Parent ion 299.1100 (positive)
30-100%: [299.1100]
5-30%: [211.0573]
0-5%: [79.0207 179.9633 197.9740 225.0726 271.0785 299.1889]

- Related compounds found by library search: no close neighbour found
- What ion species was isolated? [M+Na]+
- Neutral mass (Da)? 276.1209
- Formula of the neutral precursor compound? C12H20O7
- For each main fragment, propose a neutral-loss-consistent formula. 271.0785 C10H16NaO7+; 211.0573 C8H12NaO5+
- To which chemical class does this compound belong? Tricarboxylic acids and derivatives
- Resolved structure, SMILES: CCOC(=O)CC(O)(CC(=O)OCC)C(=O)OCC
- Exam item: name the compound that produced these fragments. Triethyl
- Instrument: Orbitrap ID-X
- Which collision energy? 20% (normalized)
